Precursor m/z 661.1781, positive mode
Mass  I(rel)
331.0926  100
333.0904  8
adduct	[2M+H]+
neutral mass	330.0850
formula	C14H16F2N2O3S
instrument	Bruker timsTOF Pro 2
collision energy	20 eV
ccs	235.8
